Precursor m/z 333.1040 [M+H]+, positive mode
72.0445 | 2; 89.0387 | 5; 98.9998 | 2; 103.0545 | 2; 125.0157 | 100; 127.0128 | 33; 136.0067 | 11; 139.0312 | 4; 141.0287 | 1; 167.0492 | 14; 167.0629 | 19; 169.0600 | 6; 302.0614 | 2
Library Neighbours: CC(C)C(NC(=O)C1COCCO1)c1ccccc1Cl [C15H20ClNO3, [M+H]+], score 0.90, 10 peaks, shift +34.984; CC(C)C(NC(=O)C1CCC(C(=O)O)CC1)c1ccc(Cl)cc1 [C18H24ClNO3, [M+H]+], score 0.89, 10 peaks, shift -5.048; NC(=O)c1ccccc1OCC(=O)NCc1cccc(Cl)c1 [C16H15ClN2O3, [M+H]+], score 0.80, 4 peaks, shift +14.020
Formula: C14H21ClN2O3S
Fragments: 167.0629 C10H12Cl+; 139.0312 C8H8Cl+; 136.0067 C3H6NO3S+; 125.0157 C7H6Cl+; 89.0387 C7H5+
Groups: amide, sulfonamide, benzene ring, aryl chloride
Smiles: Clc1ccccc1C(C(C)C)N(C)C(=O)CS(=O)(=O)NC
Instrument: Bruker timsTOF Pro 2
Collision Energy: 20/40/60 eV combined
Ccs: 170.6
